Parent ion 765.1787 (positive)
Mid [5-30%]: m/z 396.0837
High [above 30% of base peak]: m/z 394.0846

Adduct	[2M+Na]+
Formula	C18H17N3O4S
Instrument	Bruker timsTOF Pro 2
Collision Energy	40 eV
Ccs	285.1
